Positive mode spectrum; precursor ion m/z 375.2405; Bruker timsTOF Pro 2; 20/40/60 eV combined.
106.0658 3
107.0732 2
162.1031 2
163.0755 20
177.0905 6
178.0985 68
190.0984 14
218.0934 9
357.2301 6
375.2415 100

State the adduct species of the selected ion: [M+H]+
Enter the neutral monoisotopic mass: 374.2318
Which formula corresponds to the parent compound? C20H30N4O3
Notes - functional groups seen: amide; alcohol; pyridine; pyrazole
Output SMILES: Cc1cc(C)c2c(OCC(=O)NCC(C)(O)C3CCCCC3)nn(C)c2n1
Identify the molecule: N-(2-cyclohexyl-2-hydroxypropyl)-2-({1,4,6-trimethyl-1H-pyrazolo[3,4-b]pyridin-3-yl}oxy)acetamide
